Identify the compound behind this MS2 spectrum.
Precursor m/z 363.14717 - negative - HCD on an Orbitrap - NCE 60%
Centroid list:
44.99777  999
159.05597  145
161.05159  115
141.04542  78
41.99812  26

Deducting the [M+HCOO]- adduct from the precursor gives 363.14717 - 44.9982 = 318.1490 Da.
Taking C16H19FN4O2 from the 21 candidates at 5 ppm (-0.7 ppm error, RDBE 9).
Interpretation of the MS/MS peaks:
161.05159 C9H6FN2-, loss of C8H14N2O4
141.04542 C9H5N2-, loss of C8H15FN2O4
The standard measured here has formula C16H19FN4O2 and structure N(C(=O)NCc1ccc(-n2ccnc2)c(F)c1)C1(C)CCOC1.
Note: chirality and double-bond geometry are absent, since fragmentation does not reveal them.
